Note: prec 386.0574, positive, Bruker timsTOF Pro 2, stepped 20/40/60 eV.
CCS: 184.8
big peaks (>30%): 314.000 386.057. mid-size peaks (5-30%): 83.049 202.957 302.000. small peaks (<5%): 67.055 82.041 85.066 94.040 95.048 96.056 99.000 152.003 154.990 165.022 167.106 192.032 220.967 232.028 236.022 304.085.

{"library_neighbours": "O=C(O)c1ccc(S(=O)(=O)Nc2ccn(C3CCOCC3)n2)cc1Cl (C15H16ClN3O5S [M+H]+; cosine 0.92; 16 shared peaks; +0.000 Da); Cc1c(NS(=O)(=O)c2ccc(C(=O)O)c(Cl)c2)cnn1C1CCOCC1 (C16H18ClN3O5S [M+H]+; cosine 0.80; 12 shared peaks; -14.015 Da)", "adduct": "[M+H]+", "formula": "C15H16ClN3O5S", "precursor_ion": "C15H17ClN3O5S+", "rdbe": "9", "groups": "carboxylic acid; sulfonamide; benzene ring; pyrazole; aryl chloride", "smiles": "O=S(=O)(Nc1ccn(C2CCOCC2)n1)c1ccc(C(=O)O)cc1Cl"}
